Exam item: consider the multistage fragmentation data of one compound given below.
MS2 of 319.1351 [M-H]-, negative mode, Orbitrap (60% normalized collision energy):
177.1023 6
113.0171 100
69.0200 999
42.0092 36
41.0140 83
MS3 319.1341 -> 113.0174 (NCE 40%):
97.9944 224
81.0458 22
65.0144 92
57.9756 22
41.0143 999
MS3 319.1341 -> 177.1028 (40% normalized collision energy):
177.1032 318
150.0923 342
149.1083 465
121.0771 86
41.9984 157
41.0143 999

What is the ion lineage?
C14H19N6OS- -(C10H14N4O)-> C4H5N2S-
Formula: C14H20N6OS
Structure, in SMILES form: Cc1cnc(NC(=O)CC2(Cn3cnnn3)CCCCC2)s1
